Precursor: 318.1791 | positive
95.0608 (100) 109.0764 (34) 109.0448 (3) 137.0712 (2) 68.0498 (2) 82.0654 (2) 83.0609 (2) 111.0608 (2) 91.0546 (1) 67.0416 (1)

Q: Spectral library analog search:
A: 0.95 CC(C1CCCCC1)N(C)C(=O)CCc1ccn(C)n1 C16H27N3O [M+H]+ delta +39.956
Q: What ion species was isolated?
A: [M+H]+
Q: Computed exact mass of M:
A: 317.1715
Q: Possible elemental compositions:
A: C15H22F3N3O (+1.0 ppm), C13H19N9O (+1.8 ppm), C8H19F4N9 (+5.9 ppm), C15H25F2N3S (-6.0 ppm), C12H23N5O5 (+6.0 ppm); 22 CHNOPSFCl formulas within 10 ppm
Q: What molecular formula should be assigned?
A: C15H22F3N3O
Q: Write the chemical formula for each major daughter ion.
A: 109.0764 C6H9N2+, 95.0608 C5H7N2+
Q: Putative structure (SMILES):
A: CN(C(=O)CCc1ccn(C)n1)C1CCC(C(F)(F)F)CC1
Q: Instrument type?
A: Bruker timsTOF Pro 2
Q: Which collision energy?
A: 60 eV
Q: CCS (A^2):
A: 175.5
